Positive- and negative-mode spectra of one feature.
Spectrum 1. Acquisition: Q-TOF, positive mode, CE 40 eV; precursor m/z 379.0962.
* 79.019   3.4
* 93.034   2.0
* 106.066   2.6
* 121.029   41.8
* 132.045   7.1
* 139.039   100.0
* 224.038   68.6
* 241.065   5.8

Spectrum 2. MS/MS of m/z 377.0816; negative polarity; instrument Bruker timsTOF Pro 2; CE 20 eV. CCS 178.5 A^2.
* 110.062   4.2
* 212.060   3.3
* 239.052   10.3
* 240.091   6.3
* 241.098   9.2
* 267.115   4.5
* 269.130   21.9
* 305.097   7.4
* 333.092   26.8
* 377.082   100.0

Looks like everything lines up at 378.0889 from 379.0962 as [M+H]+; 378.0889 from 377.0816 as [M-H]- neutral.
1. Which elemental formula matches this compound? C17H18N2O6S
2. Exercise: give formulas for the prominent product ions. from the [M-H]- precursor, 333.092 C16H17N2O4S-; 305.097 C15H17N2O3S-; 269.130 C16H17N2O2-; 267.115 C16H15N2O2-; 241.098 C14H13N2O2-
3. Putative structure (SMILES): Cc1oc(CNC(=O)c2ccc(N3CCCS3(=O)=O)cc2)cc1C(=O)O
4. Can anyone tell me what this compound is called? 5-({[4-(1,1-dioxo-1lambda6,2-thiazolidin-2-yl)phenyl]formamido}methyl)-2-methylfuran-3-carboxylic acid
